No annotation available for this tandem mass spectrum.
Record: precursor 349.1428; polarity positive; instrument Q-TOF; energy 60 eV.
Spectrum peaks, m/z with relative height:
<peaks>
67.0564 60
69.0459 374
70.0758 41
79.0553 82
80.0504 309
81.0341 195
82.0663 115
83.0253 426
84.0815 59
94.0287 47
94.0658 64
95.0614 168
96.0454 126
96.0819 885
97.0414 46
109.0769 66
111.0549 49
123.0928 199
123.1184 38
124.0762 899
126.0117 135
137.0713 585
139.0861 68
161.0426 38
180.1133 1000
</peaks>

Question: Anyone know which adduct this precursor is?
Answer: [M+H]+
Question: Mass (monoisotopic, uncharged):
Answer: 348.1353
Question: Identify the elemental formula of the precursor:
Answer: C17H22ClN4O2+
Question: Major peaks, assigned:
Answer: 180.1133 C9H14N3O+; 137.0713 C7H9N2O+; 124.0762 C7H10NO+; 96.0819 C6H10N+; 83.0253 C3H3N2O+
Question: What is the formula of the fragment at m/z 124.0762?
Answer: C7H10NO+
Question: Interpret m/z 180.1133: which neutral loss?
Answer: C8H8ClNO
Question: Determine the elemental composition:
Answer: C17H21ClN4O2
Question: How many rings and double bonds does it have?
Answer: 9
Question: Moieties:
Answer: amide; tertiary amine; benzene ring; piperidine; aryl chloride
Question: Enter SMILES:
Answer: Cc1noc(C2CCCN(CCC(=O)Nc3ccc(Cl)cc3)C2)n1
